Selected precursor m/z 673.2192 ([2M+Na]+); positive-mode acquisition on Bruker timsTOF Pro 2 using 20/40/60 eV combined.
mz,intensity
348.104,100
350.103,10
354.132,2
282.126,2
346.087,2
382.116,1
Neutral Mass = 325.1148
Formula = C16H20FNO3S
Fragments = 348.104 C16H20FNNaO3S+
Smiles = Cc1ccc(F)c2c1N(C(=O)CC1CCS(=O)(=O)C1)CCC2
